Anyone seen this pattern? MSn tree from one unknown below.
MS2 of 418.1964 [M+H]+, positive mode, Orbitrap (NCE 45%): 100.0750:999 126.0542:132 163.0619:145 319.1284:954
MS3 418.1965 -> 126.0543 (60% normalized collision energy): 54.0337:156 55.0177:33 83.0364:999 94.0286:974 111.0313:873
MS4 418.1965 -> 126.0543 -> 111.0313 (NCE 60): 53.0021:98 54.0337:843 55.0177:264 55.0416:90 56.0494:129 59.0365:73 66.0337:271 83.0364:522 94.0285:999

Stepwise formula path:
C21H28N3O6+ -(C15H20N2O4)-> C6H8NO2+ -(CH3)-> C5H5NO2+
Formula	C21H27N3O6
Smiles	COc1ccc(NC(=O)Cn2cc(OC)c(=O)cc2CN2CCOCC2)cc1OC
